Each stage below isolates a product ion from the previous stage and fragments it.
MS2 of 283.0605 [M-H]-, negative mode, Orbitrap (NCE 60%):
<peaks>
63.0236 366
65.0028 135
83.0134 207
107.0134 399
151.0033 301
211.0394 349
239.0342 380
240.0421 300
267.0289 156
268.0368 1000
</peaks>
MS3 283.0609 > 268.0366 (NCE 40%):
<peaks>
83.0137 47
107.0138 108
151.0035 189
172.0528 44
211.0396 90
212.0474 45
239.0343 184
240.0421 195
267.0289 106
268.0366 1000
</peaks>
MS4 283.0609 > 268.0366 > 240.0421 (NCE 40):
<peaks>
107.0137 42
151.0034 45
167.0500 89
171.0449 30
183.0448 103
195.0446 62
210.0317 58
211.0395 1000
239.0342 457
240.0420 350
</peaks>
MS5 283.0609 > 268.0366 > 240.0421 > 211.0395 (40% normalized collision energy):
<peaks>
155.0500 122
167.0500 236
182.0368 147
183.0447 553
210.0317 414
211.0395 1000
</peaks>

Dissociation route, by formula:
C16H11O5- -(CH3)-> C15H8O5- -(CO)-> C14H8O4- -(CHO)-> C13H7O3-
{"formula": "C16H12O5", "smiles": "COc1ccc(-c2cc(=O)c3c(O)cc(O)cc3o2)cc1", "name": "acacetin"}
